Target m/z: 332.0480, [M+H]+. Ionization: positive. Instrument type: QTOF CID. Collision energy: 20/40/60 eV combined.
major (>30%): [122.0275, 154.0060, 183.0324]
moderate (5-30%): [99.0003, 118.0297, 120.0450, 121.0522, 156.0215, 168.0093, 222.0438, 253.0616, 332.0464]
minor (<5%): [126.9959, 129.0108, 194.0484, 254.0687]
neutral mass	331.0394
precursor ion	C12H15ClN3O4S+
fragments	254.0687 C11H13ClN3O2+; 222.0438 C10H9ClN3O+; 183.0324 C8H8ClN2O+; 129.0108 C6H6ClO+; 122.0275 C3H8NO2S+; 99.0003 C5H4Cl+
formula	C12H14ClN3O4S
rdbe	7
groups	methoxy; sulfonamide; benzene ring; aryl chloride
smiles	COc1c(Cl)cccc1-c1noc(C(C)NS(C)(=O)=O)n1
